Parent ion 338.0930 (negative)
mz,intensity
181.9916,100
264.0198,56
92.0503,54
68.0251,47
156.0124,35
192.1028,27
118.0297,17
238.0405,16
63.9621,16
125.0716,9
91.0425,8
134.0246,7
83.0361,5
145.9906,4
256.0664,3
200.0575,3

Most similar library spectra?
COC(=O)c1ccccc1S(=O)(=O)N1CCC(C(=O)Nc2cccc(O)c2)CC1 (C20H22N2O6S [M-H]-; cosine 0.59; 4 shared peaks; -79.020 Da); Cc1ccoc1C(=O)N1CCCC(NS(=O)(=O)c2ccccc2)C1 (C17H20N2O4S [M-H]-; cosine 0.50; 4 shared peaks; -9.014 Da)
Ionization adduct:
[M-H]-
Candidate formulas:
C13H23ClNO5P (+0.1 ppm), C13H17N5O4S (+0.4 ppm), C9H20ClF2N3O6 (-1.7 ppm), C12H15FN7O2P (-1.8 ppm); 38 CHNOPSFCl formulas within 5 ppm
Identify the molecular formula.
C13H17N5O4S
Main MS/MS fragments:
264.0198 C9H6N5O3S-; 181.9916 C7H4NO3S-; 92.0503 C6H6N-
SMILES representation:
CCCCOC(=O)Nc1ccc(S(=O)(=O)Nn2cnnc2)cc1
Instrument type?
Orbitrap ID-X
Collision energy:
NCE 60
